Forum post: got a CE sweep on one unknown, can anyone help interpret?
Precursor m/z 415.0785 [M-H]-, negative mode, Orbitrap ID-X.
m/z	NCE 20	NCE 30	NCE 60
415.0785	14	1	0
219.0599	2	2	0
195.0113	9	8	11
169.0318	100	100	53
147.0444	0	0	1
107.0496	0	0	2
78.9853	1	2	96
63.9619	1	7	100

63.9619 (O2S-) becomes the base peak at high energy, while 169.0318 (C8H9O2S-) holds that role at low energy.
What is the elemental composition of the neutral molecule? C20H20N2O4S2
Molecular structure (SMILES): COc1ccc(-c2nc(NC(=O)CS(=O)(=O)c3ccc(C)cc3)sc2C)cc1
